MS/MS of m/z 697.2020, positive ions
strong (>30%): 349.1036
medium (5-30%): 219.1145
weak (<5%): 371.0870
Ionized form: [2M+H]+. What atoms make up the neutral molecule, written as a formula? C17H20N2O2S2. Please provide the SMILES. CSc1ccsc1C(=O)Nc1cccc(NC(=O)C(C)(C)C)c1. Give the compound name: N-[3-(2,2-dimethylpropanamido)phenyl]-3-(methylsulfanyl)thiophene-2-carboxamide. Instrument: Bruker timsTOF Pro 2. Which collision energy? 20 eV. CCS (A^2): 250.8.
